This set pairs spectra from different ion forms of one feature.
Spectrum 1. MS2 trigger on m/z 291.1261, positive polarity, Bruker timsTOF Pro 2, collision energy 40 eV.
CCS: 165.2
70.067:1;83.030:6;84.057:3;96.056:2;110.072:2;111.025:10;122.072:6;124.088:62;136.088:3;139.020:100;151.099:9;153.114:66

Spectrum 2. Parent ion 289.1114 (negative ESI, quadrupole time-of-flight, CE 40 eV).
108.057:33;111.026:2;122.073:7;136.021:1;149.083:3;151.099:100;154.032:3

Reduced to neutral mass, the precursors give 290.1188 from 291.1261 as [M+H]+, 290.1187 from 289.1114 as [M-H]-.
- From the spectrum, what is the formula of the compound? C14H15FN4O2
- Major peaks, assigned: from the [M-H]- precursor, 154.032 C7H5FNO2-; 151.099 C7H11N4-; 149.083 C7H9N4-; 122.073 C6H8N3-
- Proposed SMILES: Cc1nc(C2CCN(C(=O)c3ccc(F)cc3O)C2)n[nH]1
